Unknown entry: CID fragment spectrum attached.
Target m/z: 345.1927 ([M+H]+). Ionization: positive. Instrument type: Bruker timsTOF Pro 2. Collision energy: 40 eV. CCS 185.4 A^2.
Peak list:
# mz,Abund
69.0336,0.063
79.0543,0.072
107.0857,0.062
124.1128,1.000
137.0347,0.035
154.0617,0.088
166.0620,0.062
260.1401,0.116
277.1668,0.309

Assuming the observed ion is [M+H]+, M is 345.1927 - 1.0073 = 344.1854 Da.
Entry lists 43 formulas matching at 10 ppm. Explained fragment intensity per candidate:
C11H24N10OS -0.3 ppm, 100%
C18H24N4O3 +1.7 ppm, 100%
C16H29N2O4P -3.1 ppm, 100%
Equal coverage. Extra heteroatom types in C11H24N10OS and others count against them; C18H24N4O3 stands (+1.7 ppm, RDBE 9).
Main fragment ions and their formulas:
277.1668 C14H21N4O2+, loss of C4H4O
260.1401 C14H18N3O2+, loss of C4H7NO
166.0620 C7H8N3O2+, loss of C11H17NO
154.0617 C6H8N3O2+, loss of C12H17NO
124.1128 C8H14N+, loss of C10H11N3O3
79.0543 C6H7+, loss of C12H18N4O3
69.0336 C4H5O+, loss of C14H20N4O2
Cleaved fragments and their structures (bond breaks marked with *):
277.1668 *N1C2CCC1CC(CNC(=O)c1cc(=O)[nH]c(C)n1)C2
260.1401 *C1CCC(*)CC(CNC(=O)c2cc(=O)[nH]c(C)n2)C1
166.0620 *CNC(=O)c1cc(=O)[nH]c(C)n1
154.0617 *NC(=O)c1cc(=O)[nH]c(C)n1
Structure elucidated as C12CCC(CC(CNC(=O)c3cc(=O)[nH]c(C)n3)C1)N2C(=O)C1CC1; its formula is C18H24N4O3.
Isomers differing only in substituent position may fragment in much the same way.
